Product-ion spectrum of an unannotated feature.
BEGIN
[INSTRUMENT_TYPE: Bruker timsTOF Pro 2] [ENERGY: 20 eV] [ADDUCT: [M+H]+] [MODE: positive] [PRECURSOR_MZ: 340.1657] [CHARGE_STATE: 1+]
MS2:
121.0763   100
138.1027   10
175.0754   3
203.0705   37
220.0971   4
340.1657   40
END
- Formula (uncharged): C19H21N3O3
- What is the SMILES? c1cc(C2CC2C(=O)NC2CCc3cn[nH]c3C2)cc2c1OCCO2
- Library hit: 2-(2,3-dihydro-1,4-benzodioxin-6-yl)-N-(4,5,6,7-tetrahydro-1H-indazol-6-yl)cyclopropane-1-carboxamide
